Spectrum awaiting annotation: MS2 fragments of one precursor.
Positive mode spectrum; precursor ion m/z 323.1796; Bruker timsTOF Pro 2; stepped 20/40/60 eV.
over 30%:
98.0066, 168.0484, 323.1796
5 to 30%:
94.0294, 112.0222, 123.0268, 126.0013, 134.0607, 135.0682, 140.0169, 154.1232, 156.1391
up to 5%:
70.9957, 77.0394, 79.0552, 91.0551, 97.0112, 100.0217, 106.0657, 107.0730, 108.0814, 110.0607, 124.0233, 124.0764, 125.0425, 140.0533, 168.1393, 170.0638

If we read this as [M+H]+, the neutral should be 323.1796 - 1.0073 = 322.1723 Da.
The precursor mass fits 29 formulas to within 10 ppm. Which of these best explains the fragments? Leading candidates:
C14H27FN2O3S -1.0 ppm, 30%
C17H26N2O2S +2.6 ppm, 96%
C12H27ClN6S +5.2 ppm, 67%
C10H23FN8OS +7.3 ppm, 95%
C12H24F2N6S -8.7 ppm, 25%
C17H26N2O2S was retained as the molecular formula: +2.6 ppm, RDBE 6, best fragment agreement.
The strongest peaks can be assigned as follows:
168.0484 C8H10NOS+, loss of C9H17NO
140.0169 C6H6NOS+, loss of C11H21NO
126.0013 C5H4NOS+, loss of C12H23NO
112.0222 C5H6NS+, loss of C12H21NO2
98.0066 C4H4NS+, loss of C13H23NO2
Substructures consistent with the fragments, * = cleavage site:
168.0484 *Cc1cnc(C2CCCO2)s1
98.0066 *Cc1cnc(*)s1
Here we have 2-ethoxy-6-{[2-(oxolan-2-yl)-1,3-thiazol-5-yl]methyl}-6-azaspiro[3.4]octane, C17H26N2O2S, whose SMILES is CCOC1CC2(CCN(Cc3cnc(C4CCCO4)s3)C2)C1.
